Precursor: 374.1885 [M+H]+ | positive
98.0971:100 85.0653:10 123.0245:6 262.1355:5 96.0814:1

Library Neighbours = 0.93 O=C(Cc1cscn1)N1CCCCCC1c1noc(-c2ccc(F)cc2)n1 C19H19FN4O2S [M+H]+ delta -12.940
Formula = C20H24FN3O3
Precursor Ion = C20H25FN3O3+
Fragments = 262.1355 C14H17FN3O+, 98.0971 C6H12N+, 85.0653 C5H9O+
Smiles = O=C(C1CCOCC1)N1CCCCCC1c1noc(-c2ccc(F)cc2)n1
Instrument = Bruker timsTOF Pro 2
Collision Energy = 40 eV
Ccs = 189.2
